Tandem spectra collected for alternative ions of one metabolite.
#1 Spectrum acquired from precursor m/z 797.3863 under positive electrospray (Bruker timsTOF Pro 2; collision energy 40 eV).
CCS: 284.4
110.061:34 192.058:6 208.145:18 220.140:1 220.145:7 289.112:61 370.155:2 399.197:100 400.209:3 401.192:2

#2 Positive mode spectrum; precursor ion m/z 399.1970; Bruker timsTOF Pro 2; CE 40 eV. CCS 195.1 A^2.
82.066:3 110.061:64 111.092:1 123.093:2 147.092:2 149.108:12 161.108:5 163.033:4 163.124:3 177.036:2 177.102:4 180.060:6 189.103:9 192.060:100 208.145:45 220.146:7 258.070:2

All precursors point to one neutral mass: 398.1895 from 797.3863 as [2M+H]+, 398.1897 from 399.1970 as [M+H]+.
FORMULA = C20H26N6OS
FRAGMENTS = from the [2M+H]+ precursor, 399.197 C20H27N6OS+, 289.112 C14H17N4OS+, 220.145 C12H18N3O+, 208.145 C11H18N3O+, 110.061 C6H8NO+
SMILES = C(C)c1cc2c(NCC3CC(=O)N(C)C3c3c(C)nn(C)c3C)ncnc2s1
